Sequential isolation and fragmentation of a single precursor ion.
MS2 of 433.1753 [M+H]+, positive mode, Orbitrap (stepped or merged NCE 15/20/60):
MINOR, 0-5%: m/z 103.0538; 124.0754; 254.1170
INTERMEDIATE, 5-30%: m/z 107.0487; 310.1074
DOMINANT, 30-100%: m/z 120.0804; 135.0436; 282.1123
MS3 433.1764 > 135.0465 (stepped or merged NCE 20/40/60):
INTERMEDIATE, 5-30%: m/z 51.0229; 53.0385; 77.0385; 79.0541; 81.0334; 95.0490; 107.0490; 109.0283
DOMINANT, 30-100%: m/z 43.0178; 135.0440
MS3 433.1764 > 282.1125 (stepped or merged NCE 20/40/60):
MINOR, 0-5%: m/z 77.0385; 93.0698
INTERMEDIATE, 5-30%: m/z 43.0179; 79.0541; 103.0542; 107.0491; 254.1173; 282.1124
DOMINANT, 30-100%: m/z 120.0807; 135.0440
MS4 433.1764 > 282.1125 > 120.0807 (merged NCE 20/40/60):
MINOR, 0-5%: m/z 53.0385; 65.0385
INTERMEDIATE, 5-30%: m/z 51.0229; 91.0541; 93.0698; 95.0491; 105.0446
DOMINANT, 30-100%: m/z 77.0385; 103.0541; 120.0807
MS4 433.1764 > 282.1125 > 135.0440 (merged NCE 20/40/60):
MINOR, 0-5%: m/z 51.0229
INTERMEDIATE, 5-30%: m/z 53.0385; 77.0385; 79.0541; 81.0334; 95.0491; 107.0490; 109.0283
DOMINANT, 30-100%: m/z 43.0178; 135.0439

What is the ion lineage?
C25H25N2O5+ -(C8H9NO2)-> C17H16NO3+ -(C9H6O3)-> C8H10N+
C25H25N2O5+ -(C8H9NO2)-> C17H16NO3+ -(C9H9NO)-> C8H7O2+
1. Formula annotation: C25H24N2O5
2. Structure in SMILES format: COc1cccc(NC(=O)C(Cc2ccccc2)NC(=O)C2COc3ccccc3O2)c1
3. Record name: EiM08-08788
